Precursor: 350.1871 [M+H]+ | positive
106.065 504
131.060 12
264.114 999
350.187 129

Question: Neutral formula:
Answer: C21H23N3O2
Question: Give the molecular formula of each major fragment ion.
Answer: 264.114 C16H14N3O+, 106.065 C7H8N+
Question: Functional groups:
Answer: amide; benzene ring; pyridine
Question: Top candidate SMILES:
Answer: O=C(Cc1c[nH]c2ncccc12)Nc1ccc(COC2CCCC2)cc1
Question: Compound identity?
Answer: N-{4-[(cyclopentyloxy)methyl]phenyl}-2-{1H-pyrrolo[2,3-b]pyridin-3-yl}acetamide
Question: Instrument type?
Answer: Bruker timsTOF Pro 2
Question: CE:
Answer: 20 eV
Question: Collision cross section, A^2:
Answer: 192.2
